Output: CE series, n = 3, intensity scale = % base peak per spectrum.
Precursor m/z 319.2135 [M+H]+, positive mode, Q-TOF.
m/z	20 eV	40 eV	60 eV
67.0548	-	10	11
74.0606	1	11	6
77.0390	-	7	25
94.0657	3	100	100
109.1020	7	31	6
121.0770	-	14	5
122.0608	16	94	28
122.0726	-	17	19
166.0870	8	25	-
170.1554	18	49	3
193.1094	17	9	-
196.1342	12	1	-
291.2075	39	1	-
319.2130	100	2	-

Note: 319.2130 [C17H27N4O2+] is the top peak at low CE, replaced by 94.0657 [C6H8N+] once the energy is high.
What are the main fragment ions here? 196.1342 C11H18NO2+, 193.1094 C9H13N4O+, 170.1554 C10H20NO+, 166.0870 C9H12NO2+, 122.0726 C6H8N3+, 122.0608 C7H8NO+, 109.1020 C8H13+, 94.0657 C6H8N+. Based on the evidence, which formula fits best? C17H26N4O2. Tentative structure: O=C(C1CCCc2[nH]nnc21)N1CCOC(C2CCCCC2)C1. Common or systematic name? 4-(2-cyclohexylmorpholine-4-carbonyl)-4,5,6,7-tetrahydro-1H-1,2,3-benzotriazole.
